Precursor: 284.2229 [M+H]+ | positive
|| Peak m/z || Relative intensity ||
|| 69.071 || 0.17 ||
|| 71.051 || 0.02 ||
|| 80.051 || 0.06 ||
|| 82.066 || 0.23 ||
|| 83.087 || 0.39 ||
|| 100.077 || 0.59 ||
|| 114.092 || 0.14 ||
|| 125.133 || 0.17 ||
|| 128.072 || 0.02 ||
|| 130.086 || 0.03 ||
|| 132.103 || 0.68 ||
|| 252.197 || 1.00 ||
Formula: C16H29NO3
Precursor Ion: C16H30NO3+
Smiles: COCC1CC(O)CN1C(=O)C1CC(C)CC(C)(C)C1
Name: (3R,5S)-5-(methoxymethyl)-1-(3,3,5-trimethylcyclohexanecarbonyl)pyrrolidin-3-ol
Instrument: Bruker timsTOF Pro 2
Collision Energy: 40 eV
Ccs: 171.9
